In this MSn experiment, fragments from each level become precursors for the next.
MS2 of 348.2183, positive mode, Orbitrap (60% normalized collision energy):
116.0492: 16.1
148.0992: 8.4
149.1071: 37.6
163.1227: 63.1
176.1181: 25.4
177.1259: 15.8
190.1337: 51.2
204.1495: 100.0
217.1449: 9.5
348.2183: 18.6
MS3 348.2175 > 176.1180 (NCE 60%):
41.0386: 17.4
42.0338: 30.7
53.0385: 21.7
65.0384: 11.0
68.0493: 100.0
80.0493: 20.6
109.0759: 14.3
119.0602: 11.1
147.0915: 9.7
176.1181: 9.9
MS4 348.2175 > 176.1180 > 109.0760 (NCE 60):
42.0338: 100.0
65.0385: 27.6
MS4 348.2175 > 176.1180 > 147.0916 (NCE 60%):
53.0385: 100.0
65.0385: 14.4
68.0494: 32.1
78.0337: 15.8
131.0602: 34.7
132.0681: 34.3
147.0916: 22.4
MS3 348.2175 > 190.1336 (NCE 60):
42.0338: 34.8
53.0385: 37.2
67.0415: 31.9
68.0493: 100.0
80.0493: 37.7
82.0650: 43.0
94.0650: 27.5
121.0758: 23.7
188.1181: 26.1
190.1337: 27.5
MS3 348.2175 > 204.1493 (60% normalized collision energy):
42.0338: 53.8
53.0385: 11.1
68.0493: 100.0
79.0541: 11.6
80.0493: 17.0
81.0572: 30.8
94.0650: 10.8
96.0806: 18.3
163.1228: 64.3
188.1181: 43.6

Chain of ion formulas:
C21H26N5+ -(C11H12N2)-> C10H14N3+ -(C4H5N)-> C6H9N2+
C21H26N5+ -(C11H12N2)-> C10H14N3+ -(CH3N)-> C9H11N2+
C21H26N5+ -(C10H10N2)-> C11H16N3+
C21H26N5+ -(C9H8N2)-> C12H18N3+
Question: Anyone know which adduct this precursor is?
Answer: [M+H]+
Question: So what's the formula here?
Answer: C21H25N5
Question: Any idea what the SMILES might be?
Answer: Cc1nc(C2CC2)nc(N2CCN(Cc3ccc(C#N)cc3)CC2)c1C
